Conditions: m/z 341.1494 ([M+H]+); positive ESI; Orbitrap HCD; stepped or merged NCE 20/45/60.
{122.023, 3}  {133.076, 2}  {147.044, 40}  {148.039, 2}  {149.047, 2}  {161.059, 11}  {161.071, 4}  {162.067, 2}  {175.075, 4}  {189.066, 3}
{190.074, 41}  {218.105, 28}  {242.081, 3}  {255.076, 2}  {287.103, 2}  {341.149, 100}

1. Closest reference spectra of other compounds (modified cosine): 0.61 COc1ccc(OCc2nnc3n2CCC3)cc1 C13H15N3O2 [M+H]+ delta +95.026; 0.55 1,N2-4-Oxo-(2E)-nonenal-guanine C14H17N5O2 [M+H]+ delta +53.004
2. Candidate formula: C19H20N2O4
3. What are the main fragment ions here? 218.105 C12H14N2O2+; 190.074 C10H10N2O2+; 189.066 C10H9N2O2+; 161.071 C9H9N2O+
4. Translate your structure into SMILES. CCOc1ccc(-c2n[nH]c(C)c2Oc2cccc(OC)c2)c(O)c1
